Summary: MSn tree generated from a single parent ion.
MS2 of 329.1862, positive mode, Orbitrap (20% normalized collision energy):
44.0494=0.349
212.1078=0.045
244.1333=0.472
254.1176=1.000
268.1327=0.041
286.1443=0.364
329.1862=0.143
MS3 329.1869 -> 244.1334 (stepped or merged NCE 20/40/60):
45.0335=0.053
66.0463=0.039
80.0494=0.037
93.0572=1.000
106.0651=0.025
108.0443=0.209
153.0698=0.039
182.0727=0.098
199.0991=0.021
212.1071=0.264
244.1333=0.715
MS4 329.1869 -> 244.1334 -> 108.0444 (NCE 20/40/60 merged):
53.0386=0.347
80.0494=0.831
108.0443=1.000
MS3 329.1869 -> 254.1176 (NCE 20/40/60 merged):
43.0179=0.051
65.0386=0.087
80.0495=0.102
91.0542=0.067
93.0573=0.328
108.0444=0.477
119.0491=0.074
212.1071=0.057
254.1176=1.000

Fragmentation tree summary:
C19H25N2O3+ -(C4H7NO)-> C15H18NO2+ -(C9H12O)-> C6H6NO+
C19H25N2O3+ -(C3H9NO)-> C16H16NO2+
Adduct: [M+H]+. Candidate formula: C19H24N2O3. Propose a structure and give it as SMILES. C(=O)(CC(C)N)Nc1ccc(Oc2ccc(CCOC)cc2)cc1.
